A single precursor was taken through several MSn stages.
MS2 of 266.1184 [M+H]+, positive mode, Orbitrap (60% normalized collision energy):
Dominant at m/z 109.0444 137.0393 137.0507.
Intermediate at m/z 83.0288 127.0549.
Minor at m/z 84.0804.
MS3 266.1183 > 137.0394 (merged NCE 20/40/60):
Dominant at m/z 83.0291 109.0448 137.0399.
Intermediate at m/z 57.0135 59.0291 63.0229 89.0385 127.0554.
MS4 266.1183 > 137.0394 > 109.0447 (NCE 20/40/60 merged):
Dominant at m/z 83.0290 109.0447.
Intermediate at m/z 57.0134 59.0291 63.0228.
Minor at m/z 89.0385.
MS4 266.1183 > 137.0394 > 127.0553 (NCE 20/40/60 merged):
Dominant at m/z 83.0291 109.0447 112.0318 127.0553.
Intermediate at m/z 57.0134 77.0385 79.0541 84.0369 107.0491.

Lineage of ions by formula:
C14H17FNO3+ -(C6H11NO2)-> C8H6FO+ -(CO)-> C7H6F+
Q: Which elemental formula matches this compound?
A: C14H16FNO3
Q: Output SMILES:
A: Cc1ccc(C(=O)N2CCC(C)(C(=O)O)C2)cc1F
